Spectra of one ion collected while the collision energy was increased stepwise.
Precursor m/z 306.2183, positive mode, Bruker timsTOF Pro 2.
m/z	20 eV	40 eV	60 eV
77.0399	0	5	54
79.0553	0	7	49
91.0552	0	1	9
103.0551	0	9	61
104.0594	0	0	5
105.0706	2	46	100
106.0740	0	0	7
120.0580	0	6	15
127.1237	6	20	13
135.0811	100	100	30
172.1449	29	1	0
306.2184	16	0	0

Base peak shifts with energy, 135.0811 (C9H11O+) first, then 105.0706 (C8H9+) at the top of the ramp.
1. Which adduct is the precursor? [M+H]+
2. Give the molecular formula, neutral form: C17H27N3O2
3. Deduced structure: CCC(C(N)=O)N1CCN(C(C)c2ccccc2OC)CC1
